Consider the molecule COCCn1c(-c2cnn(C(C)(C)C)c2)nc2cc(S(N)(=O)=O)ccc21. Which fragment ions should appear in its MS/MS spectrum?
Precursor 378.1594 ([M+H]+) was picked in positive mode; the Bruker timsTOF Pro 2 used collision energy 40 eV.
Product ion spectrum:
378.1608 | 2 "C17H24N5O3S+"
322.0973 | 100 "C13H16N5O3S+"
264.0558 | 20 "C10H10N5O2S+"
184.0744 | 2
